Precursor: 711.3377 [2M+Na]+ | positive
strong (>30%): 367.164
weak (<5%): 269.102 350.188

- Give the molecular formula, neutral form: C19H24N2O4
- Peak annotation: 367.164 C19H24N2NaO4+
- Which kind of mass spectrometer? Bruker timsTOF Pro 2
- Collision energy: stepped 20/40/60 eV
- Collision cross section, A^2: 265.9
